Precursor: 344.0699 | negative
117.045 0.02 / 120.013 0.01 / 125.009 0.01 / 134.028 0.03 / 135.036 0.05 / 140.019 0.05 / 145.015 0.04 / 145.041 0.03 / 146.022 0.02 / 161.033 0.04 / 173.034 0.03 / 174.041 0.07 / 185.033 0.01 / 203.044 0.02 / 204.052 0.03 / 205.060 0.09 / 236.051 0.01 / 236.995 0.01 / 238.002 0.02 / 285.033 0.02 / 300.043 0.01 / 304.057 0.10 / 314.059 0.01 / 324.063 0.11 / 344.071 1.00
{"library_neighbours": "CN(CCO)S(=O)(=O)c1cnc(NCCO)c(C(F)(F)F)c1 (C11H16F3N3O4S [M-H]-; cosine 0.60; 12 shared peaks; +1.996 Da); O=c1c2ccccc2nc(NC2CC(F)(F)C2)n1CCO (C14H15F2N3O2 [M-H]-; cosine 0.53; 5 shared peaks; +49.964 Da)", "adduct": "[M-H]-", "formula": "C11H15F4N3O3S", "smiles": "O=S(=O)(NCCCF)c1cnc(NCCO)c(C(F)(F)F)c1", "instrument": "Bruker timsTOF Pro 2", "collision_energy": "stepped 20/40/60 eV", "ccs": "170.5"}
